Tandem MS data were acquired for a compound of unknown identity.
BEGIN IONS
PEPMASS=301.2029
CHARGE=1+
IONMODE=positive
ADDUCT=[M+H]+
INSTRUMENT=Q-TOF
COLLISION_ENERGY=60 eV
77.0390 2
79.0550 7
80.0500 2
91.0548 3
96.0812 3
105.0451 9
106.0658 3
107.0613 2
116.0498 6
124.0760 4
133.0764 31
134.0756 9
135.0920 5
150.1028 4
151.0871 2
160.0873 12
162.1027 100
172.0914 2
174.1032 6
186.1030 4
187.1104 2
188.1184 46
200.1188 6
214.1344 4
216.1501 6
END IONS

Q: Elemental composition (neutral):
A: C17H24N4O
Q: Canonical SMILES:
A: O=C1CCCN1C1CCN(c2ncc3c(n2)CCCC3)CC1
Q: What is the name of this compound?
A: 1-[1-(5,6,7,8-tetrahydroquinazolin-2-yl)piperidin-4-yl]pyrrolidin-2-one
